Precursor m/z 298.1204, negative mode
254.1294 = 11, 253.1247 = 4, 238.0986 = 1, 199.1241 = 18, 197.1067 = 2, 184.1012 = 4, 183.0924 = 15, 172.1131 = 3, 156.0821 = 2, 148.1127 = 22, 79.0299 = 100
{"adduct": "[M-H]-", "formula": "C16H17N3O3", "smiles": "CC(C)(C)c1ccc(NC(=O)c2cnc(C(=O)O)cn2)cc1", "instrument": "Bruker timsTOF Pro 2", "collision_energy": "40 eV", "ccs": "188.1"}
